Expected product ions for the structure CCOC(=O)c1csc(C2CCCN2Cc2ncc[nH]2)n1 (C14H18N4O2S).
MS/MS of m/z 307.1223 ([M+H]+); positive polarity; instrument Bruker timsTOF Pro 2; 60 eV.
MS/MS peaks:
big peaks (> 30 %):
70.0661 / 81.0455 / 111.9861
mid-size peaks (5–30 %):
121.0772 / 136.0220 / 164.0161
small peaks (≤ 5 %):
82.0661 / 182.0281
Collision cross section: 168.7
